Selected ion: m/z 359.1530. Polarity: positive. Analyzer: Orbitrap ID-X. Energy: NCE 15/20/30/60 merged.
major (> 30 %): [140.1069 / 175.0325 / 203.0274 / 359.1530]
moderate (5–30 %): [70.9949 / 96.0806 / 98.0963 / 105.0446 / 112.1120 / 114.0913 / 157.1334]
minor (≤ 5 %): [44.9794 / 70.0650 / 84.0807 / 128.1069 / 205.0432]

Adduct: [M+H]+
Neutral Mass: 358.1463
Precursor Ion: C18H23N4O2S+
Fragments: 203.0274 C10H7N2OS+, 175.0325 C9H7N2S+, 157.1334 C8H17N2O+, 140.1069 C8H14NO+, 105.0446 C6H5N2+
Diagnostic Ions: 70.0650 = pyrrolinium (proline/pyrrolidine immonium)
Formula: C18H22N4O2S
Rdbe: 10
Groups: amide, tertiary amine, pyridine, morpholine, pyrrolidine, thiazole
Smiles: O=C(Cc1csc(-c2ccccn2)n1)NCC1CN2CCCC2CO1
